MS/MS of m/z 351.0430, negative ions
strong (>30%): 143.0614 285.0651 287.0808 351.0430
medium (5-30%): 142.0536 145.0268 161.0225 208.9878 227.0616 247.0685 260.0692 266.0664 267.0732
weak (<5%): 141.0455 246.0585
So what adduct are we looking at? [M-H]-
Neutral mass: 352.0493
Which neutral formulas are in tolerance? C10H16N4O6S2 (-2.4 ppm), C16H11F3N2O2S (+2.7 ppm), C22H9FN2S (+9.2 ppm); 148 CHNOPSFCl formulas within 10 ppm
From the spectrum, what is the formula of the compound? C16H11F3N2O2S
Which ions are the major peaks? 145.0268 C7H4F3-; 143.0614 C9H7N2-; 142.0536 C9H6N2-
Hydrogen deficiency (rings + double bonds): 11
Groups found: aniline nitrogen; sulfonamide; benzene ring; pyridine; trifluoromethyl
Molecular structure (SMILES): O=S(=O)(Nc1ccc2ncccc2c1)c1cccc(C(F)(F)F)c1
MS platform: Bruker timsTOF Pro 2
Energy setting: 40 eV
Collision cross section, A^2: 173.4
